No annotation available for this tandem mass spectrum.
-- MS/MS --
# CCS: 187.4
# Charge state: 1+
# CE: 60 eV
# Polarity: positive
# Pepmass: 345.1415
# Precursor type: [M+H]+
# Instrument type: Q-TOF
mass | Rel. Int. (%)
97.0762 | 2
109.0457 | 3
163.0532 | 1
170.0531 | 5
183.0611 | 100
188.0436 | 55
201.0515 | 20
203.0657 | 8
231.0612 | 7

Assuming [M+H]+, subtracting the adduct gives 345.1415 - 1.0073 = 344.1342 Da for the neutral.
Accurate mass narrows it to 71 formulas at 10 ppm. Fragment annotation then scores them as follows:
C14H24N4O2S2 +0.5 ppm, 99%
C14H16N8O3 -0.9 ppm, 99%
C19H18F2N2O2 +1.7 ppm, 100%
The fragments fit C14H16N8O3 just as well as C19H18F2N2O2, but the true formula is C19H18F2N2O2 (+1.7 ppm, RDBE 11).
Identify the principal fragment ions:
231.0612 C14H9F2O+, loss of C5H10N2O
203.0657 C13H9F2+, loss of C6H10N2O2
201.0515 C13H7F2+, loss of C6H12N2O2
188.0436 C12H6F2+, loss of C7H13N2O2
170.0531 C12H7F+, loss of C7H12FN2O2
Observed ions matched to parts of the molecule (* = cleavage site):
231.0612 *C(=O)c1ccc(-c2ccc(F)cc2C)c(F)c1
203.0657 *c1ccc(-c2ccc(F)cc2C)c(F)c1
201.0515 *c1ccc(-c2ccc(F)cc2C)c(F)c1
188.0436 *c1ccc(-c2ccc(F)cc2*)c(F)c1
Thus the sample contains 1-{2,4'-difluoro-2'-methyl-[1,1'-biphenyl]-4-carbonyl}-1,4-diazepan-5-one (C19H18F2N2O2), drawn as Cc1cc(F)ccc1-c1ccc(C(=O)N2CCNC(=O)CC2)cc1F.
